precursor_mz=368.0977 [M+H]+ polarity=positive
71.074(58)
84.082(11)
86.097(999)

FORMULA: C16H22BrN3O2
FRAGMENTS: 86.097 C5H12N+, 71.074 C4H9N+
SMILES: CCC(C(=O)N1CCNC(=O)C1c1ccc(Br)cc1)N(C)C
NAME: 3-(4-bromophenyl)-4-[2-(dimethylamino)butanoyl]piperazin-2-one
INSTRUMENT: Bruker timsTOF Pro 2
COLLISION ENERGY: 40 eV
CCS: 181.8
